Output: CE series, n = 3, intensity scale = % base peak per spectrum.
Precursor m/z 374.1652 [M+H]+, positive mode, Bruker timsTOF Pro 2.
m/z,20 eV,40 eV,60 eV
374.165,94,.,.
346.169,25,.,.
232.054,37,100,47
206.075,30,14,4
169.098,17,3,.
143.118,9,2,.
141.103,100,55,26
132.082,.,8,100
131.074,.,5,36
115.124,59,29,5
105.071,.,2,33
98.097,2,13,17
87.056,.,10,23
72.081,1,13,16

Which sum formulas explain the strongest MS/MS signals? 346.169 C17H24N5OS+, 232.054 C11H10N3OS+, 206.075 C10H12N3S+, 169.098 C8H13N2O2+, 141.103 C7H13N2O+, 115.124 C6H15N2+, 105.071 C8H9+, 98.097 C6H12N+
Write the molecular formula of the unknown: C18H23N5O2S
Top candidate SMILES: Cc1cc(C)cc(-c2nnc(NC(=O)N3CCNC(=O)C3C(C)C)s2)c1
